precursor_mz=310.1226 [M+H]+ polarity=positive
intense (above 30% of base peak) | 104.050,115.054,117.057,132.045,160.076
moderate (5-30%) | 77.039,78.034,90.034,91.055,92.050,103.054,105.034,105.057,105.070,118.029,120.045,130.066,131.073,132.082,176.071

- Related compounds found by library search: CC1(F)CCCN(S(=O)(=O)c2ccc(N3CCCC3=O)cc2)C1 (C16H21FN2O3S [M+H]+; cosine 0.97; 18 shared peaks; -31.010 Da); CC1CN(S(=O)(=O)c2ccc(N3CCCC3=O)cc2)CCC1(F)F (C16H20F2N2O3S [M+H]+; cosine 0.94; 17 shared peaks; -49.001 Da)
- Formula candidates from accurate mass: C14H19N3O3S (+2.0 ppm), C9H14F3N7O2 (-2.5 ppm), C8H20N7O2PS (+5.3 ppm), C12H18F3N3OS (+9.9 ppm); 38 CHNOPSFCl formulas within 10 ppm
- Write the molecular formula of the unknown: C14H19N3O3S
- Determine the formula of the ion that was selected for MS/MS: C14H20N3O3S+
- Which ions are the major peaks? 160.076 C10H10NO+; 117.057 C8H7N+; 104.050 C7H6N+
- Annotation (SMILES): NC1CCN(S(=O)(=O)c2ccc(N3CCCC3=O)cc2)C1
- Which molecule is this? 1-{4-[(3-aminopyrrolidin-1-yl)sulfonyl]phenyl}pyrrolidin-2-one
- MS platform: Bruker timsTOF Pro 2
- Which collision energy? 60 eV
- CCS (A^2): 178.4
